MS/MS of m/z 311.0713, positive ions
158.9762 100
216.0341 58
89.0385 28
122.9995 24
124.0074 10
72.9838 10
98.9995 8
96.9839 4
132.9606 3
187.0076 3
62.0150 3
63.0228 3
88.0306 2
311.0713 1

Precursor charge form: [M+H]+. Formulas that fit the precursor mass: C11H19O6PS (+0.1 ppm), C15H16Cl2N2O (+0.2 ppm), C14H10N6OS (+1.1 ppm), C9H5F3N10 (-3.4 ppm); 38 CHNOPSFCl formulas within 5 ppm. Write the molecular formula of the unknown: C15H16Cl2N2O. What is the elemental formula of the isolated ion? C15H17Cl2N2O+. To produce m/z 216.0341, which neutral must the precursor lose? C5H5NO. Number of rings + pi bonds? 8. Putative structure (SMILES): CC(CNCc1cccc(Cl)c1Cl)Oc1ccccn1. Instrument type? Orbitrap ID-X, MSn scans merged into one pseudo-MS2. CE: NCE 15/20/40/60 merged.
